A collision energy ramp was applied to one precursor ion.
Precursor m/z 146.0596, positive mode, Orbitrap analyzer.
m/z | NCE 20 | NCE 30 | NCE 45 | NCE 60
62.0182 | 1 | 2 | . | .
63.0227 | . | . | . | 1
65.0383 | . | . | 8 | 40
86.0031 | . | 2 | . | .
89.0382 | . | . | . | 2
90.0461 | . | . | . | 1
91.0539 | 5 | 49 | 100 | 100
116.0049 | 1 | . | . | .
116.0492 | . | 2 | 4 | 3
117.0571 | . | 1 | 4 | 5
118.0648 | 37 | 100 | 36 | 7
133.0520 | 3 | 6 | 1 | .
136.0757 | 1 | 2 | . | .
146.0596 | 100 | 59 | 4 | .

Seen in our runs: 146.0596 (C9H8NO+) tops the low-energy scan, 91.0539 (C7H7+) tops the high-energy scan.
How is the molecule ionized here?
[M+H-H2O]+
Peak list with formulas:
118.0648 C8H8N+; 91.0539 C7H7+
Which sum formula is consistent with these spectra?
C9H9NO2
Compound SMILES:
c1ccc2c(c1C(=O)O)NCC2
